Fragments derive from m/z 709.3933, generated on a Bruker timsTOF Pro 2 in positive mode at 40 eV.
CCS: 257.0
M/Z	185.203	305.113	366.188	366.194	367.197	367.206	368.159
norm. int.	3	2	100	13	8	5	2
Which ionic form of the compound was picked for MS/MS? [2M+Na]+. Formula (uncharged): C18H25N5O2. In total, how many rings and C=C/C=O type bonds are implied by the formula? 9. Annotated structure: CN(C)C(=O)CC1(O)CCCN(Cc2c[nH]nc2-c2cccnc2)C1.
